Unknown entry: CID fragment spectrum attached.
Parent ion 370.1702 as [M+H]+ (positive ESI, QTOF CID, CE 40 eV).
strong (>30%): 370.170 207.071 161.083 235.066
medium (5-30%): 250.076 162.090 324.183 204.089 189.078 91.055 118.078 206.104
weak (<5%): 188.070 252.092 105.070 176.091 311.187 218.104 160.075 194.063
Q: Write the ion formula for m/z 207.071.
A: C9H11N4S+
Q: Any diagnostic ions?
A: 91.055 = benzyl/tropylium
Q: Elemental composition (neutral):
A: C19H23N5OS
Q: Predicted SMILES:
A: CSc1nc2nc(C)c(CC(=O)NCC(C)c3ccccc3)c(C)n2n1
